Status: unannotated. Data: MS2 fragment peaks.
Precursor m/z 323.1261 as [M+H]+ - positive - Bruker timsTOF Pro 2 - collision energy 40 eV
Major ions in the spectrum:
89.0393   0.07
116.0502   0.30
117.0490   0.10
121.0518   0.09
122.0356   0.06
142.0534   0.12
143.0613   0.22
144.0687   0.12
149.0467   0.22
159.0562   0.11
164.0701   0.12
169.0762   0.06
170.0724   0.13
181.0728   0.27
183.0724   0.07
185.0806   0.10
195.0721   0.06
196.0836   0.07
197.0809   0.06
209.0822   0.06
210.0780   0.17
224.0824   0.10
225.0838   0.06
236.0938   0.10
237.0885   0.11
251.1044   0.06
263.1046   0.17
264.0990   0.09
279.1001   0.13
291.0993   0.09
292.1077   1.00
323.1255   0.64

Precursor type [M+H]+; M(neutral) = 323.1261 - 1.0073 = 322.1188 Da.
10 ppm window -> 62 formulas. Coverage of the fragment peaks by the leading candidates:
C13H15FN6O3 -0.4 ppm, 82%
C13H23FN2O2S2 +1.0 ppm, 83%
C14H19N4O3P -2.0 ppm, 88%
C15H19ClN4O2 -2.6 ppm, 88%
C16H14N6O2 +3.1 ppm, 94%
Top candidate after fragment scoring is C16H14N6O2 at +3.1 ppm with RDBE 13.
Peak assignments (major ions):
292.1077 C15H12N6O+, loss of CH3O
263.1046 C14H11N6+, loss of C2H4O2
181.0728 C7H9N4O2+, loss of C9H6N2
149.0467 C6H5N4O+, loss of C10H10N2O
143.0613 C9H7N2+, loss of C7H8N4O2
Possible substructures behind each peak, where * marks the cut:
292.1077 *Cc1cc(Oc2ccc(-n3cccn3)cc2)n2ncnc2n1
181.0728 *Oc1cc(COC)nc2ncnn12
143.0613 *c1ccc(-n2cccn2)cc1
These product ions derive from c1(-n2cccn2)ccc(Oc2cc(COC)nc3ncnn23)cc1, molecular formula C16H14N6O2.
